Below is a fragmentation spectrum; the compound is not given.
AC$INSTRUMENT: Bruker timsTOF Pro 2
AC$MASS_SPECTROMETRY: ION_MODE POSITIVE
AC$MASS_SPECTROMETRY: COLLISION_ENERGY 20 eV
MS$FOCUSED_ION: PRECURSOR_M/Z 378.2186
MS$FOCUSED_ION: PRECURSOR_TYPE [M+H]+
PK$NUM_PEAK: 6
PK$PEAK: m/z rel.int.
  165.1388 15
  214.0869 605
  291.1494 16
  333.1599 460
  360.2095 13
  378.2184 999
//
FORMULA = C23H27N3O2
SMILES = Cc1cc(CN(C)C)cc(NC(=O)CCCc2ncc(-c3ccccc3)o2)c1
